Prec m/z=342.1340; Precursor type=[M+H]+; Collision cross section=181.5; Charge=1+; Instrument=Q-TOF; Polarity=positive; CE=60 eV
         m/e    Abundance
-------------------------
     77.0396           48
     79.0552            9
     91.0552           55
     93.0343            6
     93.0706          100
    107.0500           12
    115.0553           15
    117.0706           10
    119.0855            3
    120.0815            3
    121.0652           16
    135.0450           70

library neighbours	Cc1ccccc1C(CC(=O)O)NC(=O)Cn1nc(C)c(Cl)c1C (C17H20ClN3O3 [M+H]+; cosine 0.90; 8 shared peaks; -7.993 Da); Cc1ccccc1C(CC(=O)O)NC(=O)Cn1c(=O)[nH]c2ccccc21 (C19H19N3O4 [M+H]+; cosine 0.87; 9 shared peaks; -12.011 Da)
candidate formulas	C19H19NO5 (+1.2 ppm), C17H24FNOS2 (-4.7 ppm), C12H19F4N5S (-8.8 ppm), C15H15N7O3 (+9.0 ppm), C14H17F2N5O3 (-9.4 ppm); 61 CHNOPSFCl formulas within 10 ppm
formula	C19H19NO5
precursor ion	C19H20NO5+
smiles	Cc1cccc(C(CC(=O)O)NC(=O)C2COc3ccccc3O2)c1
